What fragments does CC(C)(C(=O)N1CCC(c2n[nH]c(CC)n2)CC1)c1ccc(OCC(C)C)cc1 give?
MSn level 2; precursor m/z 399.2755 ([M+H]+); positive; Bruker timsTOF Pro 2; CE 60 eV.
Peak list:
                 Mass    Relative intensity
              135.081                 100.0
              107.050                  65.6
               95.050                  10.2
               77.040                   3.5
              179.129                   2.7
              181.146                   2.4
Ion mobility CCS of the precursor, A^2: 203.9
